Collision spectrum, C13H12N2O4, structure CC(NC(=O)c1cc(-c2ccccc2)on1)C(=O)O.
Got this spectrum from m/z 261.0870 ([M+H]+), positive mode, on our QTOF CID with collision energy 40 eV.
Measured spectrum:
(172.0397,100) C10H6NO2+
(105.0330,43)
(116.0483,8) C8H6N+
(190.0507,7)
(129.0564,5)
(89.0402,4)
(116.0594,4)
(77.0410,4)
(144.0425,3) C9H6NO+
